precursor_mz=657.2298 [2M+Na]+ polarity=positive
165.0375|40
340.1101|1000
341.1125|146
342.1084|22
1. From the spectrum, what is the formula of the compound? C16H19N3O2S
2. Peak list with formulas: 165.0375 C9H9OS+
3. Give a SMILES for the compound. Cc1nc(C2CCCN2C(=O)c2cc3c(s2)CCCC3)no1
4. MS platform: Bruker timsTOF Pro 2
5. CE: 40 eV
6. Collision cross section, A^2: 245.4
